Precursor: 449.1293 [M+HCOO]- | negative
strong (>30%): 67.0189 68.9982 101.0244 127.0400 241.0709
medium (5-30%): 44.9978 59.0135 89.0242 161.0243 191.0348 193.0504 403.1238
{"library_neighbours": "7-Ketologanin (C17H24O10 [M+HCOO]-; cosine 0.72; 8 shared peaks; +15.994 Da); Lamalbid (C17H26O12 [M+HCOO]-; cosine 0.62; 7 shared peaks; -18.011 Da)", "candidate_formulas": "C17H24O11 (-1.9 ppm), C12H18F2N10O2S (+2.0 ppm), C19H18F6N2O (-3.1 ppm), C27H17FN2O (-3.4 ppm), C12H27ClFN6O2PS (-3.8 ppm); 85 CHNOPSFCl formulas within 5 ppm", "formula": "C17H24O11", "diagnostic_ions": "59.0135 = acetate or sugar cross-ring ion", "class": "Lipids and lipid-like molecules > Prenol lipids > Terpene glycosides", "np_class": "Terpenoids; Monoterpenoids; Iridoids monoterpenoids", "smiles": "COC(=O)C1=COC(OC2OC(CO)C(O)C(O)C2O)C2C1C=CC2(O)CO", "name": "Gardenoside", "reported_from": "Gardenia jasminoides, Galium mollugo, among others", "instrument": "Orbitrap ID-X, MSn scans merged into one pseudo-MS2", "collision_energy": "NCE 15/20/40/60 merged"}
